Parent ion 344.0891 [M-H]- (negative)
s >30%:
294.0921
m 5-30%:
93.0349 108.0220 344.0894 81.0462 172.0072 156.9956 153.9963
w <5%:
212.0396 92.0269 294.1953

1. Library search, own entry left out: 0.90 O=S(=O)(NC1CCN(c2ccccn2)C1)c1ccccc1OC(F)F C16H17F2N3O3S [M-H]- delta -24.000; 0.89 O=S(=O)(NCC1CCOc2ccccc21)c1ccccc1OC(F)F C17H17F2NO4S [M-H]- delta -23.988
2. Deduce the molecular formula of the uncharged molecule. C14H17F2N3O3S
3. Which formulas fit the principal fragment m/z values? 294.0921 C13H16N3O3S-, 93.0349 C6H5O-, 81.0462 C4H5N2-
4. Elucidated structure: Cc1nccn1CCCNS(=O)(=O)c1ccccc1OC(F)F
5. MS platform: Bruker timsTOF Pro 2
6. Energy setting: 20/40/60 eV combined
7. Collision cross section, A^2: 173.6
